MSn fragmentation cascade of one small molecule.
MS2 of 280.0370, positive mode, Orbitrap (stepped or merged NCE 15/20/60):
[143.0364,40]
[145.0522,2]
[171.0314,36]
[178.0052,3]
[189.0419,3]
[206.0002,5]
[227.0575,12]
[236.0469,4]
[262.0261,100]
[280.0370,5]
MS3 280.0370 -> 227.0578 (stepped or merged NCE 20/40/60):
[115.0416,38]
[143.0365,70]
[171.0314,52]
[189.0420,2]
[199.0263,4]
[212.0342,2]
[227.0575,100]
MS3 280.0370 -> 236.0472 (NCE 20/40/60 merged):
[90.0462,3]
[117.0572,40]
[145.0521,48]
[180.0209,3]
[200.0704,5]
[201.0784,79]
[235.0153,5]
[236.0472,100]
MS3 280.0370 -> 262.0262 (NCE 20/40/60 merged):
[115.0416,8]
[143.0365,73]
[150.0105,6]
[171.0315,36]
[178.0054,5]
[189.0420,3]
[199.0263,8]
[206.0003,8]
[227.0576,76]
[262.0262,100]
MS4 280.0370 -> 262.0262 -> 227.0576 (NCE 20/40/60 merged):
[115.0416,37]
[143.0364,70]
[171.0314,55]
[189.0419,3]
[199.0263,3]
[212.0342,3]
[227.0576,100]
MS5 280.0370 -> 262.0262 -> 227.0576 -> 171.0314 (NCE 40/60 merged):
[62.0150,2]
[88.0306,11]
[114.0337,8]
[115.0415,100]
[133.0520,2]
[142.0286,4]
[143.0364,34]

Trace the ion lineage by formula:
C13H11ClNO4+ -(ClH2O)-> C13H9NO3+
C13H11ClNO4+ -(CO2)-> C12H11ClNO2+
C13H11ClNO4+ -(H2O)-> C13H9ClNO3+ -(Cl)-> C13H9NO3+ -(C3H4O)-> C10H5NO2+
Adduct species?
[M+H]+
Composition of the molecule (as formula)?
C13H10ClNO4
Top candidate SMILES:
O=C(O)c1c[nH]cc1-c1cc(Cl)c2c(c1)OCCO2
